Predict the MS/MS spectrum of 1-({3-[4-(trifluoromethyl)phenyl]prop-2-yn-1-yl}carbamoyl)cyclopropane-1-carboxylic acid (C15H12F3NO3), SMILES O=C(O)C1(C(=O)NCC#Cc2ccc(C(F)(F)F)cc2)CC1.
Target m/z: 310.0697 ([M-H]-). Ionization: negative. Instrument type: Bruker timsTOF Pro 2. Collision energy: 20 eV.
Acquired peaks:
159.0423 4
185.0217 16
226.0490 67 C11H7F3NO-
266.0807 100 C14H11F3NO-
310.0694 4 C15H11F3NO3-
CCS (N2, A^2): 172.6
